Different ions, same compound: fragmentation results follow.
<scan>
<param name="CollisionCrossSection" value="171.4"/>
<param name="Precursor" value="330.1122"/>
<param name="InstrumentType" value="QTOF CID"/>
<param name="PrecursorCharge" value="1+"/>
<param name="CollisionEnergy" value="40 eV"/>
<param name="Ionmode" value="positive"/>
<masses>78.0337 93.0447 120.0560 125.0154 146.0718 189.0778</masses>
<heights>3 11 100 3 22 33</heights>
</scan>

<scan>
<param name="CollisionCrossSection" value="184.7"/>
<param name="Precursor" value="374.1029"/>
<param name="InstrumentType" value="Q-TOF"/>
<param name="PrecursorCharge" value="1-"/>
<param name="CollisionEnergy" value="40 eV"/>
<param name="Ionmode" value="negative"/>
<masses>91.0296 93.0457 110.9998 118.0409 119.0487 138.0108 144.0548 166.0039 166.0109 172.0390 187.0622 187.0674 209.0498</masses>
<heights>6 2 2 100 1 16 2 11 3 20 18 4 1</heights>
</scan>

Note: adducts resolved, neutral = 329.1049 from 330.1122 as [M+H]+; 329.1047 from 374.1029 as [M+HCOO]-.
Formula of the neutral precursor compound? C16H16ClN5O
Main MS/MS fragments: from the [M+H]+ precursor, 189.0778 C9H9N4O+, 146.0718 C8H8N3+, 120.0560 C6H6N3+
Q: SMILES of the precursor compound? CC(NC(=O)NCc1ccc(Cl)cc1)c1nnc2ccccn12
